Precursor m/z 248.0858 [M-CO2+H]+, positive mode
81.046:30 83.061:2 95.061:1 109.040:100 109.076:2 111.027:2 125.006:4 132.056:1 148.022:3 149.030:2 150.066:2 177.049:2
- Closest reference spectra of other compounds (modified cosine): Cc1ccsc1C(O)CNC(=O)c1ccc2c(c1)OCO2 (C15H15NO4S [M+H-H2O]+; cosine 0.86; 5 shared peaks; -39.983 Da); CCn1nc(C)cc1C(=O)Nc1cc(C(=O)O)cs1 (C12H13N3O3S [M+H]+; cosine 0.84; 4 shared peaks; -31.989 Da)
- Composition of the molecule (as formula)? C13H13N3O3S
- Structural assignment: Cc1cc(CN(c2ccc(C#N)cc2)S(C)(=O)=O)on1
- Which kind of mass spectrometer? Bruker timsTOF Pro 2
- Collision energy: 40 eV
- Collision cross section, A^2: 156.3
